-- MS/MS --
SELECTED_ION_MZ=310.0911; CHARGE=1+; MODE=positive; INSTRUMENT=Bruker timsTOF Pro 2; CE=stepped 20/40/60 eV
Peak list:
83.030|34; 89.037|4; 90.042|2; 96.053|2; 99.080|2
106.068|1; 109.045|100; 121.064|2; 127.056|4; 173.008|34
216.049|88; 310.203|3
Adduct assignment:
[M+H]+
So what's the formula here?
C15H16FNO3S
What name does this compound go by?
5-fluoro-2-methyl-N-(2-phenoxyethyl)benzene-1-sulfonamide
What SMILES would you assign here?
Cc1ccc(F)cc1S(=O)(=O)NCCOc1ccccc1
